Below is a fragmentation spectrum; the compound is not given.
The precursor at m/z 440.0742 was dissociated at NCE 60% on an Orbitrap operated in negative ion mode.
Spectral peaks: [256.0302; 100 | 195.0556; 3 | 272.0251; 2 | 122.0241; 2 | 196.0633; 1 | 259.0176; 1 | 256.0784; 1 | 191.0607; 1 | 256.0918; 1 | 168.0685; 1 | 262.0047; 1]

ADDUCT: [M-H]-
NEUTRAL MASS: 441.0817
FORMULA: C21H19N3O4S2
RDBE: 14
GROUPS: aniline nitrogen, sulfonamide, benzene ring
SMILES: Cc1ccc(C)c(NS(=O)(=O)c2ccc(NC3=NS(=O)(=O)c4ccccc43)cc2)c1
